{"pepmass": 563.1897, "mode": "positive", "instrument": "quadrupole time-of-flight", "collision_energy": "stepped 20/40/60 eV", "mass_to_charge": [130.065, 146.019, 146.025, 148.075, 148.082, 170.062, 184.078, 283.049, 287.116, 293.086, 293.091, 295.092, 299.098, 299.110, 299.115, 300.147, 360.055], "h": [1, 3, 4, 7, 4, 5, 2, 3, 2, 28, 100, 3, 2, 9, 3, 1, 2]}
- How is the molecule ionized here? [2M+Na]+
- Which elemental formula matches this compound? C15H14N2O3
- Precursor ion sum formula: C30H28N4NaO6+
- Which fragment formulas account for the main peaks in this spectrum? 148.075 C9H10NO+; 146.025 C8H4NO2+
- Please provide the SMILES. Cc1ccc(N(C)C(=O)c2cccnc2)c(C(=O)O)c1
